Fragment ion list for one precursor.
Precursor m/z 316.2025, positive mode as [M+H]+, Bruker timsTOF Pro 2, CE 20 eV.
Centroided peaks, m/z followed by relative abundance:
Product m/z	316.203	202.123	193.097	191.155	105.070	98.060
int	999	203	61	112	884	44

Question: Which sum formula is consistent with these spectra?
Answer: C18H25N3O2
Question: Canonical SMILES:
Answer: c1(CN2CCN(C(=O)C3CCCC(=O)N3)CC2)cccc(C)c1
